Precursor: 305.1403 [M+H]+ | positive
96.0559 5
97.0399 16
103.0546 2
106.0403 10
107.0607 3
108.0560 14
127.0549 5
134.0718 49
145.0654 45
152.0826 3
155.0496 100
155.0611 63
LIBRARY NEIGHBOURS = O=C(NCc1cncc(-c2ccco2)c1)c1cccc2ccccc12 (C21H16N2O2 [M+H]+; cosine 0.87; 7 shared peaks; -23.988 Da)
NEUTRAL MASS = 304.1324
CANDIDATE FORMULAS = C18H16N4O (+2.0 ppm), C14H21FO6 (+2.7 ppm), C18H24S2 (+3.6 ppm), C8H17FN10S (-4.0 ppm), C8H22F2N6S2 (+4.9 ppm); 20 CHNOPSFCl formulas within 5 ppm
FORMULA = C18H16N4O
FRAGMENTS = 155.0496 C11H7O+; 134.0718 C7H8N3+; 127.0549 C10H7+; 108.0560 C5H6N3+; 107.0607 C6H7N2+; 106.0403 C5H4N3+; 97.0399 C4H5N2O+; 96.0559 C4H6N3+
SMILES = O=C(c1cccc2ccccc12)N1CC(Nc2ncccn2)C1
INSTRUMENT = Orbitrap ID-X
COLLISION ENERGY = NCE 60%
